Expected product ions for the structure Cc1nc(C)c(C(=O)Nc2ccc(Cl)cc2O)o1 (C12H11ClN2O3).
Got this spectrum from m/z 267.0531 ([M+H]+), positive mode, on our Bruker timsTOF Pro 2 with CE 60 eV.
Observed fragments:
over 30%: 68.050	98.060	114.011	117.058
5 to 30%: 70.065	72.984	78.033	84.044	89.039	90.046	93.058	98.999	116.050	127.042	142.005
